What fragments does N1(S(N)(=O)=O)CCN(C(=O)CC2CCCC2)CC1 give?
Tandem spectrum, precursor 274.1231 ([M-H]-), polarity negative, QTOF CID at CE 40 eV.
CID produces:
{"peaks": {"164.0495": [100, "C4H10N3O2S-"], "77.9649": [84, "NO2S-"], "78.9728": [39, "HNO2S-"], "126.0931": [37, "C7H12NO-"], "79.9805": [16, "H2NO2S-"], "94.9910": [12, "H3N2O2S-"], "195.1509": [12, "C11H19N2O-"], "152.1084": [7, "C9H14NO-"]}}
CCS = 172.9
